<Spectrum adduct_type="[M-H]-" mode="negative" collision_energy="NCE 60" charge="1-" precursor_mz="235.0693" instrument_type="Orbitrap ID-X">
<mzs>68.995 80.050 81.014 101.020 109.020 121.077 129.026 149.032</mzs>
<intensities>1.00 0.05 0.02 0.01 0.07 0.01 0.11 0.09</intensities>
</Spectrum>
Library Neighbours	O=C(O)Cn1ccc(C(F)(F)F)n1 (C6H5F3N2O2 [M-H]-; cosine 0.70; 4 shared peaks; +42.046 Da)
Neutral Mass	236.0773
Formula	C9H11F3N2O2
Precursor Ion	C9H10F3N2O2-
Smiles	Cc1cn(C(C)(C)C(=O)O)nc1C(F)(F)F
